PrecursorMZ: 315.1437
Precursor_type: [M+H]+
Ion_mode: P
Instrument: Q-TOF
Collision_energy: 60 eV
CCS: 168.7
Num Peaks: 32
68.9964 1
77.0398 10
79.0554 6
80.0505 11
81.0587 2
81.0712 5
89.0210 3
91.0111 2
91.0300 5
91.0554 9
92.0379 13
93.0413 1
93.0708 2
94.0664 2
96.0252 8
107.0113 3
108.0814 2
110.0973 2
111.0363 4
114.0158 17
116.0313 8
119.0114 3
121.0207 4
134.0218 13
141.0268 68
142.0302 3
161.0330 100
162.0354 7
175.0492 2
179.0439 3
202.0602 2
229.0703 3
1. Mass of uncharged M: 314.1354
2. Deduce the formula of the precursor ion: C14H18F3N4O+
3. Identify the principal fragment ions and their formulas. 161.0330 C6H4F3N2+; 81.0712 C6H9+
4. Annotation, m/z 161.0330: C6H4F3N2+
5. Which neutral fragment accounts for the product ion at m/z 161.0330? C8H14N2O
6. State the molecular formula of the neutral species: C14H17F3N4O
7. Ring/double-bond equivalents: 7
8. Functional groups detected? amide; primary amine; pyrrolidine; pyrimidine; trifluoromethyl
9. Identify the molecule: 6-[4-methyl-6-(trifluoromethyl)pyrimidine-2-carbonyl]-6-azaspiro[3.4]octan-8-amine
10. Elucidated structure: Cc1cc(C(F)(F)F)nc(C(=O)N2CC(N)C3(CCC3)C2)n1
